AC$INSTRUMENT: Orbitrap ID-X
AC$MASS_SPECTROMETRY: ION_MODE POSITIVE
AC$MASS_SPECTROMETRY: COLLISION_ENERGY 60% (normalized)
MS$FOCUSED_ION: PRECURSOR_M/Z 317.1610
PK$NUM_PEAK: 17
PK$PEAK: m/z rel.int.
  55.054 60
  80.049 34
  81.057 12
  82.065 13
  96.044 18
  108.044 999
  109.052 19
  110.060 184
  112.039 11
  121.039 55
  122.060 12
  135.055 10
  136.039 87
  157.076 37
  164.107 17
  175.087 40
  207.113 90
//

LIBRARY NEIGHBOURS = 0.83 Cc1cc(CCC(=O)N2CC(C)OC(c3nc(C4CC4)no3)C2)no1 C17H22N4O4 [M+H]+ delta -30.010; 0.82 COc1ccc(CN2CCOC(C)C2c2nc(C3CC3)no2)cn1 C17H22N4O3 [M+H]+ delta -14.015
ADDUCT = [M+H]+
CANDIDATE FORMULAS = C16H20N4O3 (+0.6 ppm), C9H20N10OS (-1.6 ppm), C11H21ClN8O (+3.3 ppm), C11H20F4N4O2 (+4.7 ppm); 19 CHNOPSFCl formulas within 5 ppm
FORMULA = C16H20N4O3
FRAGMENTS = 207.113 C11H15N2O2+, 110.060 C6H8NO+, 108.044 C6H6NO+
SMILES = n1(C)c(C(=O)NC(c2nc(C3CC3)no2)C(C)C)cccc1=O
